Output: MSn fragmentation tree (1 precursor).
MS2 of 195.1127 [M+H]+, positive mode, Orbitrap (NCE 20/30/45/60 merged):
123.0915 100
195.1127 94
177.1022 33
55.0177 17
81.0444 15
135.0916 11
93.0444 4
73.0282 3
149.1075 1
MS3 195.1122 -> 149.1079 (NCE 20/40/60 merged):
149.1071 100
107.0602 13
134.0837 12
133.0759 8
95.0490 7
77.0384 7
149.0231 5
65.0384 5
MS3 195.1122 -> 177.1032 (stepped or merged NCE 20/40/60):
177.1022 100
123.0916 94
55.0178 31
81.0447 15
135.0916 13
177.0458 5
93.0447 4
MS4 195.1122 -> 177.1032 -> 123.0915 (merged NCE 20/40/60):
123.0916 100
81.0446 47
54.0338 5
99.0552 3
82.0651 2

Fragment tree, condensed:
C10H15N2O2+ -(CH2O2)-> C9H13N2+
C10H15N2O2+ -(H2O)-> C10H13N2O+ -(C3H2O)-> C7H11N2+
So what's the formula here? C10H14N2O2
Which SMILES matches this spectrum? O=C(O)CCn1ncc2c1CCCC2
